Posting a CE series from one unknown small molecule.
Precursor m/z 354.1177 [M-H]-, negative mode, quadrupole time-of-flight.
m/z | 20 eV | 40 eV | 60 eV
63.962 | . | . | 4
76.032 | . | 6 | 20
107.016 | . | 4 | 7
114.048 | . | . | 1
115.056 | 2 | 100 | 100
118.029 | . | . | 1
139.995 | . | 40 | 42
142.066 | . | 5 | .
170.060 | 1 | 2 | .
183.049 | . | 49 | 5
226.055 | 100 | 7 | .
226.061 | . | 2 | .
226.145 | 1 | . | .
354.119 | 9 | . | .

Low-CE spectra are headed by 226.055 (C10H12NO3S-); high-CE spectra are headed by 115.056 (C9H7-).
Question: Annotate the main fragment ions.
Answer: 226.055 C10H12NO3S-; 183.049 C9H11O2S-; 139.995 C6H4O2S-; 115.056 C9H7-; 76.032 C6H4-
Question: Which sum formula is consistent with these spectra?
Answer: C20H21NO3S
Question: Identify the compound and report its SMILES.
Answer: CC(C)S(=O)(=O)c1ccc(C(=O)NC2C3Cc4ccccc4C32)cc1
